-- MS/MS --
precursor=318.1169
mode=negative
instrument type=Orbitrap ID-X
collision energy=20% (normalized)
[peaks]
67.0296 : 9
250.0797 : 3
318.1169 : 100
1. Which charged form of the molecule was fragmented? [M-H]-
2. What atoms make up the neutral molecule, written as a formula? C15H15F2N5O
3. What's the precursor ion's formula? C15H14F2N5O-
4. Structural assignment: CN(CCn1cccn1)C(=O)c1cccc2[nH]c(C(F)F)nc12
